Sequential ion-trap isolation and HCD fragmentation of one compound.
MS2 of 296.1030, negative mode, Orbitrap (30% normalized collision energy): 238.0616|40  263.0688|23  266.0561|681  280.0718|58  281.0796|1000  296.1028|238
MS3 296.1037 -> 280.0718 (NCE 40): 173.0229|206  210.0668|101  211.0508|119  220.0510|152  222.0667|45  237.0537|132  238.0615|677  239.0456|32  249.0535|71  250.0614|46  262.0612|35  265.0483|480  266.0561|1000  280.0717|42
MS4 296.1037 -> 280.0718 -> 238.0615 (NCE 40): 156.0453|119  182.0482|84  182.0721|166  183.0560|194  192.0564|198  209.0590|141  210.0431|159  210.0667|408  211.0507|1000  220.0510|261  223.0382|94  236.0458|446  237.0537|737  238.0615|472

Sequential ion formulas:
C16H14N3O3- -(CH4)-> C15H10N3O3- -(C2H2O)-> C13H8N3O2-
Adduct	[M-H]-
Formula	C16H15N3O3
Smiles	COc1cc2ncnc(Nc3ccc(O)cc3)c2cc1OC
Name	JANEX-1
